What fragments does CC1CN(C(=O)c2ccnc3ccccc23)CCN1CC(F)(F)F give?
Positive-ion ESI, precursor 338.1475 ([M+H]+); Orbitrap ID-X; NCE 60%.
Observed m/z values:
m/z (Th),intensity
130.0651,100
129.0573,16
144.0808,8
171.0919,5
143.0730,5
158.0965,5
110.0212,4
133.0522,4
152.0682,3
185.1075,3
199.0868,2
